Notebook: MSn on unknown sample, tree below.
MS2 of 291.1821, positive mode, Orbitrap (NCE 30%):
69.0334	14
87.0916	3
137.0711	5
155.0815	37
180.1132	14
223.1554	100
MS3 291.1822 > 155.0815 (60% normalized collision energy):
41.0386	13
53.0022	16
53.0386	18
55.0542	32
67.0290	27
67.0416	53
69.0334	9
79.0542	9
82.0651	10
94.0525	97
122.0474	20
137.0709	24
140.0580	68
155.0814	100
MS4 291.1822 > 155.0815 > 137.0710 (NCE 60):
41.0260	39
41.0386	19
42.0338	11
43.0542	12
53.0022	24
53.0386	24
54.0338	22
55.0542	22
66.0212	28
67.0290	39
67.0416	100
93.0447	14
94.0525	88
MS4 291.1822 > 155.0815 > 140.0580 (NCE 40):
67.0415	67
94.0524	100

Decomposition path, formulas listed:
C15H23N4O2+ -(C8H12N2)-> C7H11N2O2+ -(H2O)-> C7H9N2O+
C15H23N4O2+ -(C8H12N2)-> C7H11N2O2+ -(CH3)-> C6H8N2O2+
1. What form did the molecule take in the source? [M+H]+
2. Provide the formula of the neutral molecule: C15H22N4O2
3. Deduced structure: C1(C(=O)N2CCN(C(=O)c3cc(C(C)C)[nH]n3)CC2)CC1
